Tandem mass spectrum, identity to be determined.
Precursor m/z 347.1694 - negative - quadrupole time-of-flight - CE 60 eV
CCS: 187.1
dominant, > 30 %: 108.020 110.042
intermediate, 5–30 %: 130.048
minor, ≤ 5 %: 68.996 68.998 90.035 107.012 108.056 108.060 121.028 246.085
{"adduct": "[M-H]-", "formula": "C15H23F3N4O2", "groups": "methoxy, urea, piperidine, pyrazole, trifluoromethyl", "smiles": "COC1(C(F)(F)F)CCN(C(=O)Nc2cnn(C(C)(C)C)c2)CC1"}
